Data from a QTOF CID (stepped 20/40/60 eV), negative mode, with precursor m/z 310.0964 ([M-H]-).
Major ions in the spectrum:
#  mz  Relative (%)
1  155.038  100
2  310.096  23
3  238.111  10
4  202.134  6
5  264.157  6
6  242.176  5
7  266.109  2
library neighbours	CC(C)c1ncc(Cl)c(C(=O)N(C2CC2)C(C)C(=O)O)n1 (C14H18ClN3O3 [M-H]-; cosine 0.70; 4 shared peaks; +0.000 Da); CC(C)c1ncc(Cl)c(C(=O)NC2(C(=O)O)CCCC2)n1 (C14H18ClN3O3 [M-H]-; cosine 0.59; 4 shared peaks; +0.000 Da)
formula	C14H18ClN3O3
fragments	238.111 C12H17ClN3-; 202.134 C12H16N3-; 155.038 C7H8ClN2-
smiles	CC(C)c1ncc(Cl)c(C(=O)N2CCCCC2C(=O)O)n1
name	(2R)-1-[5-chloro-2-(propan-2-yl)pyrimidine-4-carbonyl]piperidine-2-carboxylic acid
